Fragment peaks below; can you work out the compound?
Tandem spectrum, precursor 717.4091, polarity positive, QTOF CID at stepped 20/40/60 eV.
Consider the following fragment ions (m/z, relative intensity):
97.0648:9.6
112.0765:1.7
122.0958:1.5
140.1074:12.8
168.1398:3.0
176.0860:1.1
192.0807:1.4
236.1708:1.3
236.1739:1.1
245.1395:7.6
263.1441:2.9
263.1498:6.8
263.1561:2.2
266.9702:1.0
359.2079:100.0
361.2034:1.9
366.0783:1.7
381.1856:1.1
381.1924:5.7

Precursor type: [2M+H]+. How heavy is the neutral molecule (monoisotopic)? 358.2005. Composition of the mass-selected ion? C38H53N8O6+. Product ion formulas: 359.2079 C19H27N4O3+, 140.1074 C8H14NO+, 97.0648 C6H9O+. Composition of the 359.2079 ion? C19H27N4O3+. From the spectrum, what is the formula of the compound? C19H26N4O3. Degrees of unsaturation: 9. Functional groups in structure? amide; morpholine. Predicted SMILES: CC1(C)CN(C(=O)C2CC2(C)C)CC2(CN(C(=O)c3cnccn3)C2)O1.
